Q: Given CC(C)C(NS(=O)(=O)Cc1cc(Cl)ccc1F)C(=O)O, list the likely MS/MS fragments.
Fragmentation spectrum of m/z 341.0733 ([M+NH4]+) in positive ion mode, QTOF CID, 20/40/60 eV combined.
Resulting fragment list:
(107.0293;85)
(143.0061;999)
(214.0831;61)
(260.0859;198)
CCS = 175.4
